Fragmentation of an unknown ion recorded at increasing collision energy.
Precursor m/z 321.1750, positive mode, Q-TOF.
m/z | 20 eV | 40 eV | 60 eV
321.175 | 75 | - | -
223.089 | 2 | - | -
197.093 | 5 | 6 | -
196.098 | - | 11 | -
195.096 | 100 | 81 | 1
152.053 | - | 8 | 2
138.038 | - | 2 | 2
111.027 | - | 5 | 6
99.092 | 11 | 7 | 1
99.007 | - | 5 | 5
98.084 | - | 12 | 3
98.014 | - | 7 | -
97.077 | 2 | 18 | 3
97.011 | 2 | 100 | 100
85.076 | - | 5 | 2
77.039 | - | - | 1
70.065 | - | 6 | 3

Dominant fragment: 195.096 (C10H15N2S+) at low energy, 97.011 (C5H5S+) at high energy.
1. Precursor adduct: [M+H]+
2. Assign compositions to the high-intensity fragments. 195.096 C10H15N2S+, 99.092 C5H11N2+, 98.084 C5H10N2+, 97.077 C5H9N2+, 97.011 C5H5S+
3. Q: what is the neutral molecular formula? C16H24N4OS
4. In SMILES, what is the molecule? CC(C)(C)c1nnc(CN2CCN(Cc3ccsc3)CC2)o1
